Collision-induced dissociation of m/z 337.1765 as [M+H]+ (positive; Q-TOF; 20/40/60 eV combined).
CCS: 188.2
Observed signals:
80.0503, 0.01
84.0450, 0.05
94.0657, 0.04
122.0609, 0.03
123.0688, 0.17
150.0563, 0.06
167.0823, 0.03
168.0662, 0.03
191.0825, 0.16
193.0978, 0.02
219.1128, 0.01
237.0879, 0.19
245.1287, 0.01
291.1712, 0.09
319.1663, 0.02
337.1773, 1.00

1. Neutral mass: 336.1685
2. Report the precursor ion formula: C17H25N2O5+
3. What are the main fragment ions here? 237.0879 C11H13N2O4+; 191.0825 C10H11N2O2+; 123.0688 C7H9NO+
4. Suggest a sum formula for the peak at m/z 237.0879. C11H13N2O4+
5. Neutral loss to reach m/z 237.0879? C6H12O
6. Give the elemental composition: C17H24N2O5
7. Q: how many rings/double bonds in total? 7
8. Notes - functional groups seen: carboxylic acid; amide
9. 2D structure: CC1(C)C(OCC)CC1(NC(=O)c1oc(C2CC2)nc1C)C(=O)O
